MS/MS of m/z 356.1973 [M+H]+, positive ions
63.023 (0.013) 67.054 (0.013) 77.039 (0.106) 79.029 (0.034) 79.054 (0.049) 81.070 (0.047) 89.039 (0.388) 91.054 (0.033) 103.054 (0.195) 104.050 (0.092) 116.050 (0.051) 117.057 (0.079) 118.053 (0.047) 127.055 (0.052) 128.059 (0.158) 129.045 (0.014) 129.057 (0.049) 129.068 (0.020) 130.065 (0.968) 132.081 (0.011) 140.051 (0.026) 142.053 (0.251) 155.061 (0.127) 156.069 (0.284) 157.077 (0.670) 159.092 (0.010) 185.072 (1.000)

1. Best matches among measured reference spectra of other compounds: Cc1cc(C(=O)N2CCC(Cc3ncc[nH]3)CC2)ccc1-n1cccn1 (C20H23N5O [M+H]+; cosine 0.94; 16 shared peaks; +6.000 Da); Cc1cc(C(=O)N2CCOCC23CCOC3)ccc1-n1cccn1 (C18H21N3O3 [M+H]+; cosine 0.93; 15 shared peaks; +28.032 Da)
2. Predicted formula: C20H25N3O3
3. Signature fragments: 77.039 = phenyl
4. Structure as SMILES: Cc1cc(C(=O)N2CCOC3(CCOCC3)CC2)ccc1-n1cccn1
5. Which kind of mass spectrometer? Bruker timsTOF Pro 2
6. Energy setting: 60 eV
7. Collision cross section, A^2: 192.2
